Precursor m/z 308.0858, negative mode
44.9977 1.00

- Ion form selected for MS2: [M+HCOO]-
- State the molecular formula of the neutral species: C10H12F3N3O2
- Key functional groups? amide; alcohol; pyrazole; trifluoromethyl
- Identify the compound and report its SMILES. O=C(Cn1ccc(C(F)(F)F)n1)N1CC(CO)C1
- MS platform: Orbitrap ID-X
- Which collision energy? 15% (normalized)
